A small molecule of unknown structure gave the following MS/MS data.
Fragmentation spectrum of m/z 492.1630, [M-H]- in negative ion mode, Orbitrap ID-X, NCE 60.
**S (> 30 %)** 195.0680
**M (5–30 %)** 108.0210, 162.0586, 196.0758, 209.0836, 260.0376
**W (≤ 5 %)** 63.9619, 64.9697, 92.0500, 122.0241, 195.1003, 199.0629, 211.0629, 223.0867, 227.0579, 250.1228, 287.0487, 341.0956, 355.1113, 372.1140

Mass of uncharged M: 493.1705. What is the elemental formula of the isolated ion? C23H30N3O5S2-. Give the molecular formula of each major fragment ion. 287.0487 C14H11N2O3S-. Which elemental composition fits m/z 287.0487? C14H11N2O3S-. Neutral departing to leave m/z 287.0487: C9H19NO2S. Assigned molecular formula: C23H31N3O5S2. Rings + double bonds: 10. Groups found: amide, sulfonamide, benzene ring, piperidine. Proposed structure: O=S(=O)(c1cccc(C(=O)Nc2ccc(S(=O)(=O)N(CC)CC)cc2)c1)N1CCC(C)CC1.
